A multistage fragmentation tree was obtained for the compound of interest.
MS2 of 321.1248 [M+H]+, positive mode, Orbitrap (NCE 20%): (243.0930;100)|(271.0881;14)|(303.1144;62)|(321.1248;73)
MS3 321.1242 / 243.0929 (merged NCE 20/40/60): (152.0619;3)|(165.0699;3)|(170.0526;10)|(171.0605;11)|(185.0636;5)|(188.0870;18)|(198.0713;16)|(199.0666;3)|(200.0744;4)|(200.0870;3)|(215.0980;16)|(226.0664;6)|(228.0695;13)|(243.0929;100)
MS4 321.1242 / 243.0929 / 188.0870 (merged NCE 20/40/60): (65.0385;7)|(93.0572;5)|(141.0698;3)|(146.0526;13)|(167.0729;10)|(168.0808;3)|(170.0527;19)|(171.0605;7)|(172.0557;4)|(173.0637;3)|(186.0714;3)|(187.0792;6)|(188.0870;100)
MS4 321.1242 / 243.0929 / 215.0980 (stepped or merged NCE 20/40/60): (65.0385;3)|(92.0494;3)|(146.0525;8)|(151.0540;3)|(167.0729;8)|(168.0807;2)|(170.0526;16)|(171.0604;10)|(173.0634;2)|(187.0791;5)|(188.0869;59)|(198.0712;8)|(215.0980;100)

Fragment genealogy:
C16H18FN2O4+, minus C2H6O3 gives C14H12FN2O+, minus C2HNO gives C12H11FN+
C16H18FN2O4+, minus C2H6O3 gives C14H12FN2O+, minus CO gives C13H12FN2+
{"formula": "C16H17FN2O4", "class": "Benzene and substituted derivatives / Halobenzenes", "smiles": "COC(=O)C1C(c2cccc(F)c2)c2c([nH][nH]c2=O)CC1(C)O", "name": "methyl 4-(3-fluorophenyl)-3,6-dihydroxy-6-methyl-4,5,6,7-tetrahydro-1H-indazole-5-carboxylate"}
